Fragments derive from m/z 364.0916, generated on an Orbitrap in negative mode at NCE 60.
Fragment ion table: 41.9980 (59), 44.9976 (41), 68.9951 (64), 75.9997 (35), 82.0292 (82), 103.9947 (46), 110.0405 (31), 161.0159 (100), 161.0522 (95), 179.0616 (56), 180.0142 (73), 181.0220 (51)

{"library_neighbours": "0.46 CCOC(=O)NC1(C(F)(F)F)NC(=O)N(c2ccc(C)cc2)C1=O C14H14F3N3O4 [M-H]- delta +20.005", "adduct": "[M+HCOO]-", "formula": "C13H13F4N3O2", "fragments": "82.0292 C4H4NO-, 68.9951 CF3-, 41.9980 CNO-", "groups": "amide, urea, benzene ring, trifluoromethyl, aryl fluoride", "smiles": "O=C(CN1CCN(c2ccc(F)cc2)C1=O)NCC(F)(F)F"}
